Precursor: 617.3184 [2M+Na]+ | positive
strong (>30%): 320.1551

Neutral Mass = 297.1653
Formula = C15H21F2N3O
Instrument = Bruker timsTOF Pro 2
Collision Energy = stepped 20/40/60 eV
Ccs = 267.1
